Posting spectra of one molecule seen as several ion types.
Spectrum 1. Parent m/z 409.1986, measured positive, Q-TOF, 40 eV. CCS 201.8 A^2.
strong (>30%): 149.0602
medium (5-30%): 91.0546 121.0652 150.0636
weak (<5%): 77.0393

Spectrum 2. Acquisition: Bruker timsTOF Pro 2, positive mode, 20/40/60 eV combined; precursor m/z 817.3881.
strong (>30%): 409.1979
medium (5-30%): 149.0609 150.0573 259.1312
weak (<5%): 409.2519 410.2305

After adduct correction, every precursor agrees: 408.1913 from 409.1986 as [M+H]+, 408.1904 from 817.3881 as [2M+H]+.
Question: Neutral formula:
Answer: C21H24N6O3
Question: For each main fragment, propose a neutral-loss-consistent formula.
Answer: from the [M+H]+ precursor, 149.0602 C9H9O2+, 121.0652 C8H9O+, 91.0546 C7H7+
Question: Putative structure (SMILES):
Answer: COc1cc(C(=O)N2CCN(C(=O)c3nc4nc(C)cc(C)n4n3)CC2)ccc1C
Question: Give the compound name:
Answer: 1-{5,7-dimethyl-[1,2,4]triazolo[1,5-a]pyrimidine-2-carbonyl}-4-(3-methoxy-4-methylbenzoyl)piperazine
